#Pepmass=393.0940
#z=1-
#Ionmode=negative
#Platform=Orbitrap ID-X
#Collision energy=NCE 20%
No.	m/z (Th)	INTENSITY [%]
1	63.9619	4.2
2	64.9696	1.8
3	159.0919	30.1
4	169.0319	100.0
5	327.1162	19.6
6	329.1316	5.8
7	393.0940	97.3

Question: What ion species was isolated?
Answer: [M-H]-
Question: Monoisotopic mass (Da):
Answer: 394.1021
Question: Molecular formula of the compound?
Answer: C18H22N2O4S2
Question: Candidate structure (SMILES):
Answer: Cc1ccc(C)c(S(=O)(=O)Nc2ccc(N3CCCCS3(=O)=O)cc2)c1
